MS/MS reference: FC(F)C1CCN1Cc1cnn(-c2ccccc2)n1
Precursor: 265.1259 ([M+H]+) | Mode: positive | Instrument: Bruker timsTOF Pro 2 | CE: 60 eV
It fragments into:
strong (>30%): 77.039 [C6H5+] 103.055
medium (5-30%): 91.042 102.047
Collision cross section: 160.8
